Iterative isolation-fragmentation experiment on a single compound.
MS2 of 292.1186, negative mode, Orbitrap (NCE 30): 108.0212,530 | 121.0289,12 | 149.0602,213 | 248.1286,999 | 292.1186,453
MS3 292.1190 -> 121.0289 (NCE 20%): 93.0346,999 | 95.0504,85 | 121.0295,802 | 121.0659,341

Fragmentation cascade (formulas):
C15H18NO5- -(C8H13NO3)-> C7H5O2-
Adduct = [M-H]-
Formula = C15H19NO5
Smiles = CC(C)C(NC(=O)c1ccc2c(c1)OCCCO2)C(=O)O
